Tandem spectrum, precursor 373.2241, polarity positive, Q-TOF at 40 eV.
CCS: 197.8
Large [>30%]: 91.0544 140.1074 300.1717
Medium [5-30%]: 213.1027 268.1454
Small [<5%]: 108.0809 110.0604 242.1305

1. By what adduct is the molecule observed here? [M+H]+
2. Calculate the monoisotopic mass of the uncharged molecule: 372.2161
3. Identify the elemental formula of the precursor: C20H29N4O3+
4. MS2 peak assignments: 300.1717 C17H22N3O2+, 268.1454 C16H18N3O+, 213.1027 C13H13N2O+, 140.1074 C8H14NO+, 108.0809 C7H10N+, 91.0544 C7H7+
5. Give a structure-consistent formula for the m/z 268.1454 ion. C16H18N3O+
6. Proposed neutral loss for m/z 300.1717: C3H7NO
7. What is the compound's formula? C20H28N4O3
8. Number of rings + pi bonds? 9
9. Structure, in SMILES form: c1(Cc2ccccc2)noc(C2(OC)CCN(C(C)C(=O)N(C)C)CC2)n1
